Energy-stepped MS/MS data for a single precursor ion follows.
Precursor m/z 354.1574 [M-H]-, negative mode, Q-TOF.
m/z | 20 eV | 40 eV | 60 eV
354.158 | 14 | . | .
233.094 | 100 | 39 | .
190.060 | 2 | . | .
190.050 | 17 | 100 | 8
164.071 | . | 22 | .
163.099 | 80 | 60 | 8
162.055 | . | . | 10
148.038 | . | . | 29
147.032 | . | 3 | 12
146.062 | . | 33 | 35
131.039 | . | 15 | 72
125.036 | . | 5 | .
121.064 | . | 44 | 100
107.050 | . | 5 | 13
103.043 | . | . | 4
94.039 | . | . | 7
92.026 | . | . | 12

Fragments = 233.094 C12H13N2O3-, 190.050 C10H8NO3-, 164.071 C9H10NO2-, 163.099 C8H11N4-, 162.055 C9H8NO2-, 148.038 C8H6NO2-, 147.032 C6H3N4O-, 146.062 C9H8NO-
Formula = C18H21N5O3
Smiles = COc1cccc(C(=O)NCC(=O)N2CCn3c(nnc3C3CC3)C2)c1
